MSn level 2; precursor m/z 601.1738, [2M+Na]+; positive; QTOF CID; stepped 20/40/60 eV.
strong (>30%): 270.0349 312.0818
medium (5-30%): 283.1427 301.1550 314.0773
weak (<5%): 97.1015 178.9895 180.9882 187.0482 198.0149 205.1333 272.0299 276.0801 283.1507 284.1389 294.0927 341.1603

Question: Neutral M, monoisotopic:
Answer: 289.0919
Question: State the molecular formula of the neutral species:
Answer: C11H19N3O2S2
Question: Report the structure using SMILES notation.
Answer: CC(C)CNC(=O)CSc1nnc(OC(C)C)s1
